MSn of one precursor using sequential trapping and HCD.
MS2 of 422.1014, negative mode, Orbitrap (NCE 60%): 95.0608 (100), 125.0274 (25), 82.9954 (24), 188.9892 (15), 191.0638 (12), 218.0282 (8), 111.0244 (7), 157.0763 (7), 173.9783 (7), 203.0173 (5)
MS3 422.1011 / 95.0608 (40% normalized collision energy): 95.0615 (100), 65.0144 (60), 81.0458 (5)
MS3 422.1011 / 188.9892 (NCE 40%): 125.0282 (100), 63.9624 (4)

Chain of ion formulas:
C19H21FN3O3S2-, minus C14H14FNO3S2 gives C5H7N2-
1. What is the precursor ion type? [M-H]-
2. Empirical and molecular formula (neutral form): C19H22FN3O3S2
3. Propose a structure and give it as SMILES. CCOc1ccc(S(=O)(=O)NCC(c2ccsc2)n2nc(C)cc2C)cc1F
